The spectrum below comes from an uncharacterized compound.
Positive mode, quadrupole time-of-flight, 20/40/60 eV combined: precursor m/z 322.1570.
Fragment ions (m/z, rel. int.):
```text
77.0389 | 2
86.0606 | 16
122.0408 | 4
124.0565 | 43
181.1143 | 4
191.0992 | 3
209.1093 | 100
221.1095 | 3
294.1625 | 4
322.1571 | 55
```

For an [M+H]+ ion, the uncharged species has mass 322.1570 - 1.0073 = 321.1497 Da.
Mass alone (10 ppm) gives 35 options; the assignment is C16H20FN3O3, error +2.7 ppm, RDBE 8.
The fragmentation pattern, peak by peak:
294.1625 C15H21FN3O2+, loss of carbon monoxide (CO)
209.1093 C11H14FN2O+, loss of C5H7NO2
181.1143 C10H14FN2+, loss of C6H7NO3
124.0565 C7H7FN+, loss of C9H14N2O3
86.0606 C4H8NO+, loss of C12H13FN2O2
Fragment-to-structure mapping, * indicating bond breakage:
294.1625 *C(CCN(*)c1ccccc1F)N(C)C(=O)C1CNCCO1
209.1093 *N(C)C1CCN(c2ccccc2F)C1=O
124.0565 *CN(*)c1ccccc1F
86.0606 *C1CNCCO1
The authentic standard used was N-[1-(2-fluorophenyl)-2-oxopyrrolidin-3-yl]-N-methylmorpholine-2-carboxamide, C16H20FN3O3, SMILES CN(C(=O)C1CNCCO1)C1CCN(c2ccccc2F)C1=O.
